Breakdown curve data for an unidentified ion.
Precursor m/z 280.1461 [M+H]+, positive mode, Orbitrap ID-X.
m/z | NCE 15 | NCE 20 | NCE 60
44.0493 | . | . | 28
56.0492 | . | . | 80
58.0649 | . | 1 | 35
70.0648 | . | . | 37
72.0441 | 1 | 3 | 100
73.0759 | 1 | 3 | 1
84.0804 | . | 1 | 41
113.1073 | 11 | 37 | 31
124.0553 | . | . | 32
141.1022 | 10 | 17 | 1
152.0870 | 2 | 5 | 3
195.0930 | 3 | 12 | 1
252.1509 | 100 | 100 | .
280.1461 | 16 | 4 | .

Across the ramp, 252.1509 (C13H19FN3O+) is the base peak at the low end and 72.0441 (C3H6NO+) at the high end.
1. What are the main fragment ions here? 252.1509 C13H19FN3O+; 195.0930 C10H12FN2O+; 141.1022 C7H13N2O+; 124.0553 C7H7FN+; 113.1073 C6H13N2+; 84.0804 C5H10N+; 72.0441 C3H6NO+; 70.0648 C4H8N+
2. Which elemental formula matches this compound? C14H18FN3O2
3. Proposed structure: C1CNC(=O)C(CC)N1CC(=O)Nc1cccc(F)c1
